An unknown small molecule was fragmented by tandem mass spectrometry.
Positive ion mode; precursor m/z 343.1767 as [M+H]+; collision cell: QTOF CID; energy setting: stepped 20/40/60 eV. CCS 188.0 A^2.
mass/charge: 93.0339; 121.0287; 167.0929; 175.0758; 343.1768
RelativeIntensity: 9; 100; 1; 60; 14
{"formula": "C18H22N4O3", "groups": "amide, methoxy, benzene ring, pyrrolidine", "smiles": "COC1CC(c2ncn[nH]2)N(C(=O)c2ccc(OCC3CC3)cc2)C1"}
